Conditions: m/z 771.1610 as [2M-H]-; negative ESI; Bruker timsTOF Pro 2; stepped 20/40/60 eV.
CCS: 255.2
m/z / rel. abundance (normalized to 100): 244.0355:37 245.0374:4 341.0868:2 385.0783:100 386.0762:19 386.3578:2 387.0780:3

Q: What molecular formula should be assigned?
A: C18H15FN4O3S
